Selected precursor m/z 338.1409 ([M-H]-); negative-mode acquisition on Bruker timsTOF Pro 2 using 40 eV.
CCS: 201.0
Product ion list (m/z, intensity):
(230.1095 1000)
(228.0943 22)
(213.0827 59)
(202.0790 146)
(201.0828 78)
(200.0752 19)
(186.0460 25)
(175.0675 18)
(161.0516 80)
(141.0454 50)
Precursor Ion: C18H17FN5O-
Formula: C18H18FN5O
Smiles: O=C(Cc1ccn[nH]1)N1CCCC1c1nc(-c2ccccc2F)c[nH]1
